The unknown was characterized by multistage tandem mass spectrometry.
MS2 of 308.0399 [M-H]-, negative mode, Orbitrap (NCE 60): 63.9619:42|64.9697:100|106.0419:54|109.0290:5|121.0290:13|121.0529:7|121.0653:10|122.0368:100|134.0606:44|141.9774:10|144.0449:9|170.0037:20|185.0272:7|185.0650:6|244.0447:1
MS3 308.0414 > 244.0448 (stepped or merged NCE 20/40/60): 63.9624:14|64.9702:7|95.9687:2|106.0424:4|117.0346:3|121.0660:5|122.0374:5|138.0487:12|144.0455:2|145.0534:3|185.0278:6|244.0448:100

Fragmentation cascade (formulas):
C11H12F2NO5S- -(CHFO2)-> C10H11FNO3S-
Question: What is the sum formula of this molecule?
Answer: C11H13F2NO5S
Question: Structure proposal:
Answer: FC(F)CNS(=O)(=O)c1ccc(OC)cc1CC(=O)O
